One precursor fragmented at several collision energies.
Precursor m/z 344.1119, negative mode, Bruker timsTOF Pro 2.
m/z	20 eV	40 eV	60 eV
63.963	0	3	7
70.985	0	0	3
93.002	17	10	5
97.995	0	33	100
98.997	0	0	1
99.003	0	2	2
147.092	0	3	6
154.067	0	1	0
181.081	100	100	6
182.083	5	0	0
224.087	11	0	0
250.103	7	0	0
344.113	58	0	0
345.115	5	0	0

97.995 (C3H2N2S-) becomes the base peak at high energy, while 181.081 (C9H13N2S-) holds that role at low energy.
1. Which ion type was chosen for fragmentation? [M-H]-
2. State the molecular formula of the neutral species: C14H23N3O3S2
3. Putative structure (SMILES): CCS(=O)(=O)CCNC(=O)Nc1ncc(C2CCCCC2)s1
